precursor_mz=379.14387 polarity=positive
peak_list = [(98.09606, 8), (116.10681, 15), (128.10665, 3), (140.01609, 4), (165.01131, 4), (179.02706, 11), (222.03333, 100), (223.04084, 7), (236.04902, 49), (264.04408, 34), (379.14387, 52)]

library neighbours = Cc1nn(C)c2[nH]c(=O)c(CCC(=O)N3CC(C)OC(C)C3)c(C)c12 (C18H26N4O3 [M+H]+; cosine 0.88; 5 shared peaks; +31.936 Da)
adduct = [M+H]+
candidate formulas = C17H28ClO5P (+0.8 ppm), C22H22ClF3 (+1.0 ppm), C17H22N4O4S (+1.1 ppm), C18H23F4O2P (-1.5 ppm), C14H23FN4O5S (-1.9 ppm); 64 CHNOPSFCl formulas within 5 ppm
formula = C17H22N4O4S
fragments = 264.04408 C11H10N3O3S+; 236.04902 C10H10N3O2S+; 222.03333 C9H8N3O2S+
smiles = CC1CN(C(=O)CSc2ccnc3c2c(=O)n(C)c(=O)n3C)CC(C)O1
instrument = Orbitrap ID-X
collision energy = NCE 20/30/60 merged
